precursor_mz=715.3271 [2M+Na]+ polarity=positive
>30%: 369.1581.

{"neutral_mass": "346.1681", "formula": "C22H22N2O2", "fragments": "369.1581 C22H22N2NaO2+", "instrument": "Bruker timsTOF Pro 2", "collision_energy": "40 eV", "ccs": "259.6"}
